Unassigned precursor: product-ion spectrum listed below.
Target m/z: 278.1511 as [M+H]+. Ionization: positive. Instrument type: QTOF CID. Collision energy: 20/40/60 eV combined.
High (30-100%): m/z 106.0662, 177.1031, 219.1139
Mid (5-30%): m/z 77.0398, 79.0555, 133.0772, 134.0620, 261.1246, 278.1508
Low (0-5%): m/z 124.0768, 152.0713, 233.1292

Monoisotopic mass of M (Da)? 277.1426. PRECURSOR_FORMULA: C14H20N3O3+. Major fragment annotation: 219.1139 C12H15N2O2+, 177.1031 C10H13N2O+, 134.0620 C8H8NO+, 133.0772 C8H9N2+, 106.0662 C7H8N+. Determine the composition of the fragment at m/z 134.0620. C8H8NO+. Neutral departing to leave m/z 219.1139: C2H5NO. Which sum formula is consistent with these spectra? C14H19N3O3. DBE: 7. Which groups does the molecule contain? amide; pyridine; morpholine. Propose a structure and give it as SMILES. Cc1cnc(C(=O)N2CCOCC2CC(N)=O)c(C)c1.
